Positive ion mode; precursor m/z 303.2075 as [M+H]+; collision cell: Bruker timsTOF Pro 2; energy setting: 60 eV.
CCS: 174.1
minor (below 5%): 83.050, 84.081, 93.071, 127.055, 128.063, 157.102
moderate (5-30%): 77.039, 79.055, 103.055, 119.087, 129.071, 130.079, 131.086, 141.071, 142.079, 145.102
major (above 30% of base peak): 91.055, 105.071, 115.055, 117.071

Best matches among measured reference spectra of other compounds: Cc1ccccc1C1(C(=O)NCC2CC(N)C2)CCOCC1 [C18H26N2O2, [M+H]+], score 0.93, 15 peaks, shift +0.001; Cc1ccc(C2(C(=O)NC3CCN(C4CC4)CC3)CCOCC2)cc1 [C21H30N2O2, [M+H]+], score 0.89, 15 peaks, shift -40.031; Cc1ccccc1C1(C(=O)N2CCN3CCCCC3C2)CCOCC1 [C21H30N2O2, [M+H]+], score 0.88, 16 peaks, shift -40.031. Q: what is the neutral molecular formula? C18H26N2O2. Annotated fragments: 119.087 C9H11+; 117.071 C9H9+; 115.055 C9H7+; 105.071 C8H9+; 91.055 C7H7+. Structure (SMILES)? Cc1ccc(C2(C(=O)N3CCCC(N)C3)CCOCC2)cc1. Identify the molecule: 1-[4-(4-methylphenyl)oxane-4-carbonyl]piperidin-3-amine.
